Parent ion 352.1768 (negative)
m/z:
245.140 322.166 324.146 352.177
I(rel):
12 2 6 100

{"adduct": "[M-H]-", "neutral_mass": "353.1852", "formula": "C19H23N5O2", "rdbe": "11", "smiles": "O=C(NC1CCCN(c2cccnn2)C1)C1CCOC1c1cccnc1", "instrument": "Orbitrap ID-X", "collision_energy": "NCE 20"}
